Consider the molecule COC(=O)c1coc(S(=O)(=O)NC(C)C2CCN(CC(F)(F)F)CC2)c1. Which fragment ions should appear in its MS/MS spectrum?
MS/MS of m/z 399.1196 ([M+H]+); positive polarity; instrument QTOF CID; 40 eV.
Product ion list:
83.0859=6(C6H11+)  92.0310=5(C3H4F2N+)  110.0216=11(C3H3F3N+)  112.0373=54(C3H5F3N+)  126.0530=68(C4H7F3N+)  138.0530=74(C5H7F3N+)  188.9857=8(C6H5O5S+)  194.1155=100(C9H15F3N+)
CCS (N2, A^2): 185.4
